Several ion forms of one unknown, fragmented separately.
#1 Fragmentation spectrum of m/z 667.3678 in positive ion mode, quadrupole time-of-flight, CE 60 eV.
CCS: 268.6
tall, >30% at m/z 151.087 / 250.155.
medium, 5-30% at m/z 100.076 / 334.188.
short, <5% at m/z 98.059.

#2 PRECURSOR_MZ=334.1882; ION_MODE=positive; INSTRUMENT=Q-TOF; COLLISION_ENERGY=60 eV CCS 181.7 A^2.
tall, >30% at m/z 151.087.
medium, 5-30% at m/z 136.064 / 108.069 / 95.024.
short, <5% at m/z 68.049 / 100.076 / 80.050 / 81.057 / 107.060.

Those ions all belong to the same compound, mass 333.1803 from 667.3678 as [2M+H]+; 333.1809 from 334.1882 as [M+H]+.
1. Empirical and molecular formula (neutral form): C16H23N5O3
2. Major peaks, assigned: from the [M+H]+ precursor, 151.087 C8H11N2O+; 108.069 C6H8N2+; 95.024 C4H3N2O+
3. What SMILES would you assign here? COC1CC(c2nc(C)no2)N(C(=O)c2cc(C(C)(C)C)n[nH]2)C1
